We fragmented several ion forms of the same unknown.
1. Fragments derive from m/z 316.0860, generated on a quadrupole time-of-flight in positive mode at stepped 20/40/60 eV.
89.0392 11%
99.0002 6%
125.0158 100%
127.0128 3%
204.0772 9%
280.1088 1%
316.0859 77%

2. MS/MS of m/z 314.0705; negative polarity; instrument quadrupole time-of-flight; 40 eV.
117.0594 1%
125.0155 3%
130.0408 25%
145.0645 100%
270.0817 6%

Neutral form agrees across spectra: 315.0787 from 316.0860 as [M+H]+; 315.0778 from 314.0705 as [M-H]-.
1. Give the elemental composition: C16H14ClN3O2
2. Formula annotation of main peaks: from the [M-H]- precursor, 270.0817 C15H13ClN3-; 130.0408 C7H4N3-
3. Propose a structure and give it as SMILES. C(c1ccccc1Cl)n1nc(C)c2c(C(=O)O)cc(C)nc21
